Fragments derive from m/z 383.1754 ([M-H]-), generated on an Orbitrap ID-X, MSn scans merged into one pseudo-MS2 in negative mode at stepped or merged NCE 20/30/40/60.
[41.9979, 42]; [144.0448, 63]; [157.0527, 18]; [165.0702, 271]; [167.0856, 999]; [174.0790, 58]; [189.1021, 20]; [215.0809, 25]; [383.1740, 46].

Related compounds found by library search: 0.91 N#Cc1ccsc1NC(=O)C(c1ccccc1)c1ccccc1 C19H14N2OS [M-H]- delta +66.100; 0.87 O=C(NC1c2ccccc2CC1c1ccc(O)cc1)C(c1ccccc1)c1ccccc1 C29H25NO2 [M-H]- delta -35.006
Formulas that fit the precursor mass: C18H21FN8O (+1.1 ppm), C14H26F2N4O6 (+1.7 ppm), C17H25F5N2O2 (-2.5 ppm), C25H24N2O2 (-2.9 ppm), C19H29ClF4O (-4.2 ppm); 40 CHNOPSFCl formulas within 5 ppm
Give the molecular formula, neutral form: C25H24N2O2
Annotate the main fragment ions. 174.0790 C10H10N2O-, 167.0856 C13H11-, 165.0702 C13H9-, 144.0448 C9H6NO-, 41.9979 CNO-
Class-specific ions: 41.9979 = cyanate
Chemical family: Diphenylmethanes
Annotated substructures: amide, methoxy, benzene ring, indole
Annotation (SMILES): COc1ccc2[nH]cc(CCNC(=O)C(c3ccccc3)c3ccccc3)c2c1
